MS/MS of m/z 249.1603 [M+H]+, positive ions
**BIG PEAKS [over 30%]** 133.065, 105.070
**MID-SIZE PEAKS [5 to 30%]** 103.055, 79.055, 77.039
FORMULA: C14H20N2O2
PRECURSOR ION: C14H21N2O2+
DIAGNOSTIC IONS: 77.039 = phenyl
SMILES: Cc1ccc(C)c(C(=O)N2CCOC(CN)C2)c1
NAME: 1-[4-(2,5-dimethylbenzoyl)morpholin-2-yl]methanamine
INSTRUMENT: Bruker timsTOF Pro 2
COLLISION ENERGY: 40 eV
CCS: 159.2
